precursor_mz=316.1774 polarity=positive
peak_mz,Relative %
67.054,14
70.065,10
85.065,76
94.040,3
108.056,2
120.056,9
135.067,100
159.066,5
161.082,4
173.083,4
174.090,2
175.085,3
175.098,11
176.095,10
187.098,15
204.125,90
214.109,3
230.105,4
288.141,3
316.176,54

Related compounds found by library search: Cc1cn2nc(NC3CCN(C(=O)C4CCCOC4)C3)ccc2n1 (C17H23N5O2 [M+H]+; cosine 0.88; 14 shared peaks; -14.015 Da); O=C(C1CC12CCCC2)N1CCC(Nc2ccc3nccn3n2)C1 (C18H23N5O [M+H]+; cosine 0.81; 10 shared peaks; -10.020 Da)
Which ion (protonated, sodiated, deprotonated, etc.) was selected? [M+H]+
Best-fit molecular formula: C16H21N5O2
Indicative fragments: 70.065 = pyrrolinium (proline/pyrrolidine immonium)
Annotated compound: N-{imidazo[1,2-b]pyridazin-6-yl}-1-(oxane-2-carbonyl)pyrrolidin-3-amine
Putative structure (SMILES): n1c(NC2CCN(C(=O)C3CCCCO3)C2)ccc2nccn12
Instrument: Bruker timsTOF Pro 2
Energy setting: 40 eV
Collision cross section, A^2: 177.0
